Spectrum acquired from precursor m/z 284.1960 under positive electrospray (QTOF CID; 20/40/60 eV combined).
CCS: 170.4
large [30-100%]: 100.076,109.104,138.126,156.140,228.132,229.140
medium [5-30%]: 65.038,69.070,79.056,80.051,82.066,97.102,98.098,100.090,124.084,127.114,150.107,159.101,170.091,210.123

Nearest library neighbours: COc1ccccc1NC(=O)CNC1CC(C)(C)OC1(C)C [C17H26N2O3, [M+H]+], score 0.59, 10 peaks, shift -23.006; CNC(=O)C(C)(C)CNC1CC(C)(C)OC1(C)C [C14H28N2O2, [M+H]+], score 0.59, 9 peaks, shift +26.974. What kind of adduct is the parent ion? [M+H]+. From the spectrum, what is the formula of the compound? C14H25N3O3. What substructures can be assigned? methoxy, secondary amine. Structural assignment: C1C(NCc2nc(C(C)OC)no2)C(C)(C)OC1(C)C.
